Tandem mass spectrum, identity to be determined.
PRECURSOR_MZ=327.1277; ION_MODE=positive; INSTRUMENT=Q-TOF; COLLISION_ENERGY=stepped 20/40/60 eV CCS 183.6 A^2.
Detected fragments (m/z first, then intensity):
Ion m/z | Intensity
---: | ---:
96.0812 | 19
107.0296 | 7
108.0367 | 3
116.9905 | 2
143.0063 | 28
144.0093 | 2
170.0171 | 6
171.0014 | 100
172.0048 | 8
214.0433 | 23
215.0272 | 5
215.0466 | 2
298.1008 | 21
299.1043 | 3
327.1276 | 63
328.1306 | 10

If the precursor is [M+H]+, then M = 327.1277 - 1.0073 = 326.1204 Da.
53 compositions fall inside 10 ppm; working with C16H20ClFN2O2 (+2.1 ppm; RDBE 7).
Working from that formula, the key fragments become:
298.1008 C15H18ClFNO2+, loss of CH3N
215.0272 C10H9ClFO2+, loss of C6H12N2
214.0433 C10H10ClFNO+, loss of C6H11NO
171.0014 C8H5ClFO+, loss of C8H16N2O
170.0171 C8H6ClFN+, loss of C8H15NO2
143.0063 C7H5ClF+, loss of C9H16N2O2
107.0296 C7H4F+, loss of C9H17ClN2O2
96.0812 C6H10N+, loss of C10H11ClFNO2
What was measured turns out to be Cc1ccc(C(=O)N2CCOC3(CCNCC3)C2)c(F)c1Cl, i.e. C16H20ClFN2O2.
